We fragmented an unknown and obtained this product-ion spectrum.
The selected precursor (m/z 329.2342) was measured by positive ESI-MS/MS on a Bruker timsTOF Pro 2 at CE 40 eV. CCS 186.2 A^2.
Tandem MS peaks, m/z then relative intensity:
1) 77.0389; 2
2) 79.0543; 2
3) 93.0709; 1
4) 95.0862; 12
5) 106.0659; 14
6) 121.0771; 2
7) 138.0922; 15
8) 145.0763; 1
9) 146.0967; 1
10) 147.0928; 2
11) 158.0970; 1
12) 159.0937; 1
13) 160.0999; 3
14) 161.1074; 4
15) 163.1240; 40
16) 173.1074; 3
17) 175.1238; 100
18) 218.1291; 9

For [M+H]+ the neutral molecule weighs 329.2342 - 1.0073 = 328.2269.
Mass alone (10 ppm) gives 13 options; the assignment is C19H28N4O, error +1.9 ppm, RDBE 8.
What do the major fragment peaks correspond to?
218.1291 C12H16N3O+, loss of C7H13N
175.1238 C11H15N2+, loss of C8H14N2O
163.1240 C10H15N2+, loss of C9H14N2O
161.1074 C10H13N2+, loss of C9H16N2O
138.0922 C8H12NO+, loss of C11H17N3
106.0659 C7H8N+, loss of C12H21N3O
95.0862 C7H11+, loss of C12H18N4O
Substructures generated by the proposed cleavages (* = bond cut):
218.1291 *C(=O)NCc1ccc(C)nc1N1CCCC1
175.1238 *Cc1ccc(C)nc1N1CCCC1
163.1240 *c1ccc(C)nc1N1CCCC1
161.1074 *c1ccc(C)nc1N1CCCC1
The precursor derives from N-{[6-methyl-2-(pyrrolidin-1-yl)pyridin-3-yl]methyl}-octahydrocyclopenta[c]pyrrole-2-carboxamide (C19H28N4O), SMILES C1C2CCCC2CN1C(=O)NCc1ccc(C)nc1N1CCCC1.
